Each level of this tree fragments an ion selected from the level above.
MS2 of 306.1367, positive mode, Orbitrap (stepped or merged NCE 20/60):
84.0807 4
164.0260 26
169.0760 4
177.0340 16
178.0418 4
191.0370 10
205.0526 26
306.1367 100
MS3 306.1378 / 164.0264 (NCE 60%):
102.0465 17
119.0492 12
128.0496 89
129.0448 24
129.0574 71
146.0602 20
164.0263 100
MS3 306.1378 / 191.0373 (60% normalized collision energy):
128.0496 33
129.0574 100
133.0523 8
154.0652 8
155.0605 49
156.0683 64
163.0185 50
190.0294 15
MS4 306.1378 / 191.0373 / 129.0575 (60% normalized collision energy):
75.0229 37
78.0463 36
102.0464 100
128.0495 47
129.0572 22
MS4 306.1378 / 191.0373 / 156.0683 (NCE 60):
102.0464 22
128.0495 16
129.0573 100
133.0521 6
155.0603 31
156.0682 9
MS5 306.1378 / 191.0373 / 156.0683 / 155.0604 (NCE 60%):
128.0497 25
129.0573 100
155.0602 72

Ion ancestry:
C16H21ClN3O+, minus C7H14N2O gives C9H7ClN+
C16H21ClN3O+, minus C6H13NO gives C10H8ClN2+, minus CHClN gives C9H7N+
C16H21ClN3O+, minus C6H13NO gives C10H8ClN2+, minus Cl gives C10H8N2+, minus H gives C10H7N2+
Adduct	[M+H]+
Formula	C16H20ClN3O
Smiles	OCCCN1CCN(c2ccnc3cc(Cl)ccc23)CC1
